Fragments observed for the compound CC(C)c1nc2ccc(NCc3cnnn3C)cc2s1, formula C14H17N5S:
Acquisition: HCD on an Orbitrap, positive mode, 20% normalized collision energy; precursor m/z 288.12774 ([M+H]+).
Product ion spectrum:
|m/z|INTENSITY|
|:---|:---|
|84.05551|8|
|192.07156|9|
|193.07944|36|
|205.07950|11|
|218.07484|5|
|245.09824|7|
|260.12164|47|
|288.12796|100|
